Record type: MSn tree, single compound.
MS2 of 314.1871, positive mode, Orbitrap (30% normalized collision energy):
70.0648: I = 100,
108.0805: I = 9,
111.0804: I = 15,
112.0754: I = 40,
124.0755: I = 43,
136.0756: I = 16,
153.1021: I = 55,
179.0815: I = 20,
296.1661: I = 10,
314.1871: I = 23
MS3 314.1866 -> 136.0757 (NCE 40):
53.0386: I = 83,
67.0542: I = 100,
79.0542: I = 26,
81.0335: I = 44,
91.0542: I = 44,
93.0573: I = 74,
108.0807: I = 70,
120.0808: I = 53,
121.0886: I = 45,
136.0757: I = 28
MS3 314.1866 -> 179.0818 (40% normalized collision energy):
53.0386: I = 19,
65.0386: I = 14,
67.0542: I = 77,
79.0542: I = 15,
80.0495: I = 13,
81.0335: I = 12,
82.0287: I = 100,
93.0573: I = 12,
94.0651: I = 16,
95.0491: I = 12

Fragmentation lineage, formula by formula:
C18H24N3O2+ -(C10H14N2O)-> C8H10NO+
C18H24N3O2+ -(C9H13N)-> C9H11N2O2+
Q: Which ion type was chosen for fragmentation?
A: [M+H]+
Q: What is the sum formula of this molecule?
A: C18H23N3O2
Q: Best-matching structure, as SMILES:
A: Cc1cc(C)c(NC(=O)N2CCCC2c2cc(C)no2)c(C)c1
